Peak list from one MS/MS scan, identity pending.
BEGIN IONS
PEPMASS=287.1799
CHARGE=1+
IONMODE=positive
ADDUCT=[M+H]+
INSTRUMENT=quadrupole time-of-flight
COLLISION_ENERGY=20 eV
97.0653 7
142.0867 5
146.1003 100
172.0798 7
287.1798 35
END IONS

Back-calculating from [M+H]+, 287.1799 - 1.0073 yields a neutral mass of 286.1726 Da.
There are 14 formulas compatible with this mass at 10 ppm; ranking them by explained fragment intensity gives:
C14H26N2O2S +3.9 ppm, 100%
C7H23FN8OS +9.3 ppm, 90%
C9H24F2N6S -8.7 ppm, 84%
C11H22N6O3 -9.5 ppm, 10%
C19H23FO -2.3 ppm, 6%
Fragment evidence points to C14H26N2O2S; deviation +3.9 ppm, 3 rings plus double bonds.
How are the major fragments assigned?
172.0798 C8H14NOS+, loss of C6H13NO
146.1003 C7H16NS+, loss of C7H11NO2
142.0867 C7H12NO2+, loss of C7H15NS
97.0653 C6H9O+, loss of C8H18N2OS
Fragment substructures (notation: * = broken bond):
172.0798 *C(=O)N1CCSC(C(C)C)C1
146.1003 *N1CCSC(C(C)C)C1
142.0867 *C(=O)NCCC1CCCO1
97.0653 *CCC1CCCO1
So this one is N-[2-(oxolan-2-yl)ethyl]-2-(propan-2-yl)thiomorpholine-4-carboxamide, C14H26N2O2S, with SMILES CC(C)C1CN(C(=O)NCCC2CCCO2)CCS1.
